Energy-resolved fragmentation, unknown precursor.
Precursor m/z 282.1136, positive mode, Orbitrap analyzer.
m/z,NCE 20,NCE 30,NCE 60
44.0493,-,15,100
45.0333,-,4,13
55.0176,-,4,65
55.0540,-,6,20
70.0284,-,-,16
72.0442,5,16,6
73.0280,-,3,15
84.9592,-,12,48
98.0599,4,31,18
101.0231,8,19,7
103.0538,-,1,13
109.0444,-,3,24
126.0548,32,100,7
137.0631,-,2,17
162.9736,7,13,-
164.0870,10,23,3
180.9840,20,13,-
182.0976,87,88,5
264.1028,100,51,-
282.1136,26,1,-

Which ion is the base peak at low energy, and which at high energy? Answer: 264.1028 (C14H15FNO3+) and 44.0493 (C2H6N+), respectively.
adduct: [M+H]+
fragments: 264.1028 C14H15FNO3+, 182.0976 C10H13FNO+, 164.0870 C10H11FN+, 137.0631 C8H8FN+, 126.0548 C6H8NO2+, 109.0444 C7H6F+, 103.0538 C8H7+, 101.0231 C4H5O3+
formula: C14H16FNO4
smiles: O=C(O)CCC(=O)N1CCOC(c2ccc(F)cc2)C1
